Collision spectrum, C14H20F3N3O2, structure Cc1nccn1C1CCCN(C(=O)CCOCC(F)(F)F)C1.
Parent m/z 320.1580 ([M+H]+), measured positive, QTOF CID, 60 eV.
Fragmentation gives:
peaks = [(67.0545, 3), (82.0289, 2), (82.0650, 5), (83.0106, 4), (83.0603, 6), (84.0809, 100), (110.0601, 2), (113.0213, 17), (138.0923, 4)]
